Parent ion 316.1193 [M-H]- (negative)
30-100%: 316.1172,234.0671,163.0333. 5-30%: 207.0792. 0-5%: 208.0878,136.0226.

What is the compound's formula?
C18H15N5O
Which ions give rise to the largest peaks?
234.0671 C14H8N3O-; 208.0878 C13H10N3-; 207.0792 C13H9N3-
RDB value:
14
Translate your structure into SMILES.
Cn1ccc(C(=O)Nc2ccc(-c3nc4ccccc4[nH]3)cc2)n1
Instrument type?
Orbitrap ID-X, MSn scans merged into one pseudo-MS2
Energy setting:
merged NCE 20/40/45/60
